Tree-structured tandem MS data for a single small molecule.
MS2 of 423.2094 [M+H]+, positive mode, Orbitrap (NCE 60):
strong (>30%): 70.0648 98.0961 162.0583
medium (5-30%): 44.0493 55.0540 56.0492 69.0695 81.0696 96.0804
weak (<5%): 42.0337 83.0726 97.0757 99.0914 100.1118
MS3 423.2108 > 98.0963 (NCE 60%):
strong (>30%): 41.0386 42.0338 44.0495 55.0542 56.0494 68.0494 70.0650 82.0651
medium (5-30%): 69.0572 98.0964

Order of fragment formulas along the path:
C17H35N4O4S2+ -(C11H23N3O4S2)-> C6H12N+
Neutral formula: C17H34N4O4S2. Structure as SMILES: O=S(=O)(N1CCCCCC1)N1CCCN(S(=O)(=O)N2CCCCCC2)CC1. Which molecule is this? 1,4-bis(1-azepanylsulfonyl)-1,4-diazepane.
